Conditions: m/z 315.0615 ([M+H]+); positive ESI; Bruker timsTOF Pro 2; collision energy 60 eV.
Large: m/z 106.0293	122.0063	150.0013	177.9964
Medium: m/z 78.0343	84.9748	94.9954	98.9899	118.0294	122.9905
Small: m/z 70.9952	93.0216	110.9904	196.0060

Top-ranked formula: C13H12F2N2O3S
Substructures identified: amide, morpholine, furan, thiazole
Structure, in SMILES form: O=C(c1csc(-c2ccoc2)n1)N1CCOC(C(F)F)C1
Identify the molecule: 2-(difluoromethyl)-4-[2-(furan-3-yl)-1,3-thiazole-4-carbonyl]morpholine
